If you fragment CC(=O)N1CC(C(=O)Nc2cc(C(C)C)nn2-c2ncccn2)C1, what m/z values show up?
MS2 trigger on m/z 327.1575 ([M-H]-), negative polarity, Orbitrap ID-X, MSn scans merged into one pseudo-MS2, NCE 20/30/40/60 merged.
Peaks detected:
[
327.157:691 C16H19N6O2-
285.146:94 C14H17N6O-
231.124:207 C12H15N4O-
190.099:296 C10H12N3O-
189.114:399 C10H13N4-
150.067:71 C7H8N3O-
149.083:262
148.076:1000
133.052:412
112.040:63 C5H6NO2-
95.025:317 C4H3N2O-
41.998:122 CNO-
]
